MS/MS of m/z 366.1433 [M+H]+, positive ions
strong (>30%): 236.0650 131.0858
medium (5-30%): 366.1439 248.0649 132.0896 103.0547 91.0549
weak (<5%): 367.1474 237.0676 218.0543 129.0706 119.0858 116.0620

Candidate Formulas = C18H18F3N3O2 (+2.5 ppm), C14H27Cl2F2NO3 (+6.6 ppm), C15H27NO5S2 (+8.1 ppm), C16H17F6N3 (+9.2 ppm); 90 CHNOPSFCl formulas within 10 ppm
Formula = C18H18F3N3O2
Fragments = 248.0649 C9H9F3N3O2+; 236.0650 C8H9F3N3O2+; 218.0543 C8H7F3N3O+; 131.0858 C10H11+; 103.0547 C8H7+
Smiles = CN(CC1(c2ccccc2)CC1)C(=O)c1ccc(OCC(F)(F)F)nn1
Instrument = Bruker timsTOF Pro 2
Collision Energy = 20 eV
Ccs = 177.1
